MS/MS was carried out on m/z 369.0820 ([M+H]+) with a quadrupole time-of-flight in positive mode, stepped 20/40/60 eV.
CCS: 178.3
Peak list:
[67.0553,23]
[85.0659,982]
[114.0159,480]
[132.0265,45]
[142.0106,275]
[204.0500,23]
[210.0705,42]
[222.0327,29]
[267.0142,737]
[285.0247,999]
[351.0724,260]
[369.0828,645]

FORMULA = C17H15ClF2N2O3
SMILES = c1cc(Cl)cc(NC(=O)c2ncc(F)cc2F)c1OCC1CCCO1
NAME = N-{5-chloro-2-[(oxolan-2-yl)methoxy]phenyl}-3,5-difluoropyridine-2-carboxamide
